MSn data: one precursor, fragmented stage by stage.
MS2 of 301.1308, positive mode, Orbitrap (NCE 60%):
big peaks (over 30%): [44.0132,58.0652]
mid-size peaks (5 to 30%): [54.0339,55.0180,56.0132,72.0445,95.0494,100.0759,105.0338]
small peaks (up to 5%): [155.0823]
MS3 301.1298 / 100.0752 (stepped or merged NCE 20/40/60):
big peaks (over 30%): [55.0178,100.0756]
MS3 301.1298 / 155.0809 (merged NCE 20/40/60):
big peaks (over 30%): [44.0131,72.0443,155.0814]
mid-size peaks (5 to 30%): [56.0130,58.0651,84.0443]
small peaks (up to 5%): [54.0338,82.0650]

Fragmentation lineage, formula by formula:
C15H17N4O3+, minus C10H7N3O2 gives C5H10NO+
C15H17N4O3+, minus C8H6N2O gives C7H11N2O2+
Adduct: [M+H]+
Formula: C15H16N4O3
Smiles: CCNC(=O)C1CN(C(=O)c2nnc(-c3ccccc3)o2)C1
